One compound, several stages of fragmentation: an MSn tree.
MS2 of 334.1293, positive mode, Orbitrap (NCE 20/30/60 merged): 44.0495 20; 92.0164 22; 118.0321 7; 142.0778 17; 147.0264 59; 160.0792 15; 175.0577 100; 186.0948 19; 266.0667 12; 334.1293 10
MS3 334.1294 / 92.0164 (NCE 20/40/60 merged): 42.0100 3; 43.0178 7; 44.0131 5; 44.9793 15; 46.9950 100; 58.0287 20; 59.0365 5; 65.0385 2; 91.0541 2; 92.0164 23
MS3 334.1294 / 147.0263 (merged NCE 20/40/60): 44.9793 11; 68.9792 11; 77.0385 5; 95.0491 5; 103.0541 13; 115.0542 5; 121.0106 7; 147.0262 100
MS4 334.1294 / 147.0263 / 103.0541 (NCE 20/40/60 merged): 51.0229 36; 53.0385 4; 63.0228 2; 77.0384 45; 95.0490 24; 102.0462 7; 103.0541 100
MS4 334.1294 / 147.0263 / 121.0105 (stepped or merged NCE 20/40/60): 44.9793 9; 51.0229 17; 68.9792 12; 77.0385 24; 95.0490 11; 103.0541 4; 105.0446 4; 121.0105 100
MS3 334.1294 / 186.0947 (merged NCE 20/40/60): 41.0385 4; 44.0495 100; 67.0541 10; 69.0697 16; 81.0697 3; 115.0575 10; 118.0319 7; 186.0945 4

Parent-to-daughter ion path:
C18H24NOS2+, minus C16H18S gives C2H6NOS+
C18H24NOS2+, minus C9H17NOS gives C9H7S+, minus CS gives C8H7+
C18H24NOS2+, minus C9H17NOS gives C9H7S+, minus C2H2 gives C7H5S+
C18H24NOS2+, minus C9H8S gives C9H16NOS+
Precursor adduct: [M+H]+. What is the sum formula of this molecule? C18H23NOS2. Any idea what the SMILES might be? CC(Cc1csc2ccccc12)NC(=O)CSC1CCCC1.
